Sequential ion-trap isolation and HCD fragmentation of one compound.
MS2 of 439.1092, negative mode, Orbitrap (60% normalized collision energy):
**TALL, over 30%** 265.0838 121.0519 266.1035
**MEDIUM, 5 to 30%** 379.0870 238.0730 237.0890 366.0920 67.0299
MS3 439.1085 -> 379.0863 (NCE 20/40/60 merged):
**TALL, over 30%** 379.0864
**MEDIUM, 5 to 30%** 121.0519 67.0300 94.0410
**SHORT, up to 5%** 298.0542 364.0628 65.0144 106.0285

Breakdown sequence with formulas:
C21H17ClFN6O2- -(C2H4O2)-> C19H13ClFN6-
What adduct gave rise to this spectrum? [M-H]-
Best-fit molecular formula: C21H18ClFN6O2
Structure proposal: Cn1nccc1Nc1nccc(-c2ccn(C(CO)c3ccc(Cl)c(F)c3)c(=O)c2)n1
Identify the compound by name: Ravoxertinib
